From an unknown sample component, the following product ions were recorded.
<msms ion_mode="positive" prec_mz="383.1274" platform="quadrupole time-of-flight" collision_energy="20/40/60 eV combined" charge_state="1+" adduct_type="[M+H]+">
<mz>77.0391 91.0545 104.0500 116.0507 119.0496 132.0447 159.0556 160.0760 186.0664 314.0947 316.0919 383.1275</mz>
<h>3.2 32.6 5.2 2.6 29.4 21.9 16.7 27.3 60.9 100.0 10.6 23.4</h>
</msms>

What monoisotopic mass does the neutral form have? 382.1197
Deduce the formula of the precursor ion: C20H20ClN4O2+
Fragment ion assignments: 314.0947 C18H17ClNO2+, 186.0664 C10H8N3O+, 160.0760 C10H10NO+, 119.0496 C8H7O+, 91.0545 C7H7+
Which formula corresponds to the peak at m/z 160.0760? C10H10NO+
Which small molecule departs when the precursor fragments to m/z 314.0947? C2H3N3
Do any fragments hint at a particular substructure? 91.0545 = benzyl/tropylium, 77.0391 = phenyl
Candidate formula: C20H19ClN4O2
Unsaturation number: 13
List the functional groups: amide, benzene ring, morpholine, aryl chloride
Suggested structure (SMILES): O=C(c1ccccc1Cn1cncn1)N1CCOC(c2cccc(Cl)c2)C1
